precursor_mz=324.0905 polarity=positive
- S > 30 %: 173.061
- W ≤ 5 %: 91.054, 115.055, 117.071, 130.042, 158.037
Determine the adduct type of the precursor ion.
[M+H]+
Exact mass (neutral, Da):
323.0827
Possible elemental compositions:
C15H17NO5S (+1.5 ppm), C9H18N5O4PS (+4.7 ppm), C13H11F6N3 (-7.7 ppm), C11H13N7O3S (+9.8 ppm); 66 CHNOPSFCl formulas within 10 ppm
Candidate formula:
C15H17NO5S
Fragmentation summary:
173.061 C11H9O2+, 130.042 C9H6O+, 115.055 C9H7+
Exam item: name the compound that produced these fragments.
5-ethyl-N-[(3S,4S)-4-hydroxy-1,1-dioxo-1lambda6-thiolan-3-yl]-1-benzofuran-3-carboxamide
Enter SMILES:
CCc1ccc2occ(C(=O)NC3CS(=O)(=O)CC3O)c2c1
MS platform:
Bruker timsTOF Pro 2
Energy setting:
40 eV
Collision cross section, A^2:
172.7
